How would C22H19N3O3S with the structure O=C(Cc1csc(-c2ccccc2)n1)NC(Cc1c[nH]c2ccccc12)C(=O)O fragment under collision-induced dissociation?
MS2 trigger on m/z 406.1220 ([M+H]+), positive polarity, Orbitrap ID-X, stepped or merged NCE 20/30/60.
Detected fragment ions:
strong (>30%): 189.054 231.065 360.116 [C21H18N3OS+] 406.121 [C22H20N3O3S+]
medium (5-30%): 159.092 [C10H11N2+] 174.037 [C10H8NS+] 220.042 342.105 [C21H16N3S+]
